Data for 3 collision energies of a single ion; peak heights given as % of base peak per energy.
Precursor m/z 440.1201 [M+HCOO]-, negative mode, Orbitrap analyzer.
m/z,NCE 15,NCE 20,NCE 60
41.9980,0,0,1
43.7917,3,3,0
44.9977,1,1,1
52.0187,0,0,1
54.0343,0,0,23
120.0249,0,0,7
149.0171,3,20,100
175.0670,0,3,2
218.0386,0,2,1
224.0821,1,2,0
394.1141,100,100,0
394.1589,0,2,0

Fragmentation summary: 394.1141 C20H17FN5OS-; 54.0343 C3H4N-
State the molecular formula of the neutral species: C20H18FN5OS
Write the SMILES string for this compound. c1cc(-c2ccn(CCNC(=O)c3cc(-c4ccc(F)cc4)nn3C)n2)cs1
